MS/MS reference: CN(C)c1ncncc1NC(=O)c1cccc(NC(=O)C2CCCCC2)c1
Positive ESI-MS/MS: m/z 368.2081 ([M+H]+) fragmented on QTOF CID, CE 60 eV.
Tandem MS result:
strong (>30%): 92.0504 [C6H6N+] 83.0865 [C6H11+]
medium (5-30%): 230.1184 [C14H16NO2+] 202.1232 [C13H16NO+] 123.0673 [C5H7N4+] 120.0451 [C7H6NO+] 111.0813 [C7H11O+] 109.0644 [C7H9O+]
